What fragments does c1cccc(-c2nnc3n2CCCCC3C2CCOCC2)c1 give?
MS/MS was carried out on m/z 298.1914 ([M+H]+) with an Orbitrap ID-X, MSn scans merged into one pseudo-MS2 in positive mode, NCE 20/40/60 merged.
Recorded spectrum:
298.1915 999 C18H24N3O+
224.1187 25 C14H14N3+
213.1263 36
212.1184 423 C13H14N3+
198.1026 281 C12H12N3+
185.0949 29
184.0870 63 C11H10N3+
172.0870 50 C10H10N3+
159.0791 101 C9H9N3+
104.0494 38
